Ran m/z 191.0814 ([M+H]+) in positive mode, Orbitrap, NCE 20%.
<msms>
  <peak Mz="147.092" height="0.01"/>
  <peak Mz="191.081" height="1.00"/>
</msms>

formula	C10H10N2O2
precursor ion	C10H11N2O2+
smiles	c1cc2c(cc1C(=O)O)nc(C)n2C
